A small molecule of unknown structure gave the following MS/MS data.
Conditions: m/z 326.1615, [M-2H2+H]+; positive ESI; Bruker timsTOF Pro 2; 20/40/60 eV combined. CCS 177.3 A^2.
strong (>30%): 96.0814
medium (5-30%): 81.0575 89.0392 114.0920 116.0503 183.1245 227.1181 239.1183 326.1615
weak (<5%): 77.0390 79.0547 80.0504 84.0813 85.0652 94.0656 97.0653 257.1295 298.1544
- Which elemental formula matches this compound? C17H23N5O2
- SMILES: Cc1c(-c2cc(CNC3CCC(=O)NC34CCC4)on2)cnn1C
